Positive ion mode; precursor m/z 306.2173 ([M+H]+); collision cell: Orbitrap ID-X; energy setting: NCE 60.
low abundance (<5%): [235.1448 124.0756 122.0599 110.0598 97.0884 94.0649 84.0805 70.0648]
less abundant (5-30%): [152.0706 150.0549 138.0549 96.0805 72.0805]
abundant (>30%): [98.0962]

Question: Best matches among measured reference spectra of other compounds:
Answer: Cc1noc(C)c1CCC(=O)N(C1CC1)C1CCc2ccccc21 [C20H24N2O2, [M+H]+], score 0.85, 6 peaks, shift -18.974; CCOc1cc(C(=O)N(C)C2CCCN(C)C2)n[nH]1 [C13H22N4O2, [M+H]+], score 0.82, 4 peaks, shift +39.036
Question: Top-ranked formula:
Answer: C17H27N3O2
Question: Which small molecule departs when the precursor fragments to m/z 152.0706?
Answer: C9H18N2
Question: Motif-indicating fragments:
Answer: 84.0805 = tetrahydropyridinium (piperidine type), 70.0648 = pyrrolinium (proline/pyrrolidine immonium)
Question: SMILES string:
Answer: Cn1c(CN2CCCCC2)cc(=O)c(O)c1CN1CCCC1
